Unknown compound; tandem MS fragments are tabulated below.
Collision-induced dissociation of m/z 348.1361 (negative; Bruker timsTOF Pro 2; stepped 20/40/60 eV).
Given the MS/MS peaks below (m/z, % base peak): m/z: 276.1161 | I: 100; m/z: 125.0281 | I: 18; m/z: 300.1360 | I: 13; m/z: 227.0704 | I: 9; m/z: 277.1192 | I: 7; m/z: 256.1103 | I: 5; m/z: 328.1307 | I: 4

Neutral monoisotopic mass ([M-H]-): 348.1361 + 1.0073 = 349.1434 Da
10 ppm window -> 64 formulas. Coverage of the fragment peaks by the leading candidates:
C15H22F3N3OS -0.5 ppm, 100%
C9H24FN5O6S +0.7 ppm, 100%
C17H20FN3O4 -1.2 ppm, 100%
C10H17F2N9O3 +3.2 ppm, 100%
Both C17H20FN3O4 and C10H17F2N9O3 account for the product ions equally. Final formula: C17H20FN3O4 (-1.2 ppm, RDBE 9).
Sub-formulas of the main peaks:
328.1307 C17H18N3O4-, loss of hydrogen fluoride (FH)
276.1161 C14H15FN3O2-, loss of C3H4O2
125.0281 C6H4FNO-, loss of C11H15N2O3
Bond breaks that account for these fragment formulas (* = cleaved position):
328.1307 *c1cc(NC(=O)c2c(C)nn(CC)c2C)ccc1OC(C)C(=O)O
276.1161 *Oc1ccc(NC(=O)c2c(C)nn(CC)c2C)cc1F
125.0281 *Nc1ccc(O*)c(F)c1
With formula C17H20FN3O4, the structure that explains the spectrum is CCn1nc(C)c(C(=O)Nc2ccc(OC(C)C(=O)O)c(F)c2)c1C.
